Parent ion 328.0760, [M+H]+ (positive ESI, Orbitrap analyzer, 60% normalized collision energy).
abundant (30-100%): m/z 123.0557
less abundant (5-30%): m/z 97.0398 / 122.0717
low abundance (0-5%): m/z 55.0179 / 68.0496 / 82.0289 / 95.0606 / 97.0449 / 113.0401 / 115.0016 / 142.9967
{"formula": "C13H14FN3O4S", "smiles": "COc1ccc(F)cc1S(=O)(=O)NCCn1ncccc1=O"}
